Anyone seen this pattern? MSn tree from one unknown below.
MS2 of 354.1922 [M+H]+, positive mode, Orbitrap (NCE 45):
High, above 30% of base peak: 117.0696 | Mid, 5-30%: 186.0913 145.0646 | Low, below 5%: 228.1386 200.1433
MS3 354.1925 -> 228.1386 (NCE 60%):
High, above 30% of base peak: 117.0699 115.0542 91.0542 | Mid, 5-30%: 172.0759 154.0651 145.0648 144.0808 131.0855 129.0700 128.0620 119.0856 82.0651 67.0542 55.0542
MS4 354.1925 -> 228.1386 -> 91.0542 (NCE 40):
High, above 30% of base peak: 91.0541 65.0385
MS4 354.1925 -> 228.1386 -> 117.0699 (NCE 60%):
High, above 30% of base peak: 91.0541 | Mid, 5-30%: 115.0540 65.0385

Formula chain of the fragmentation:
C19H24N5O2+ -(C4H6N4O)-> C15H18NO+ -(C8H11NO)-> C7H7+
C19H24N5O2+ -(C4H6N4O)-> C15H18NO+ -(C6H9NO)-> C9H9+
Q: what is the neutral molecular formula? C19H23N5O2
What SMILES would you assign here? NC(=O)c1ncn(C2CCN(C(=O)C3(c4ccccc4)CC3)CC2)c1N
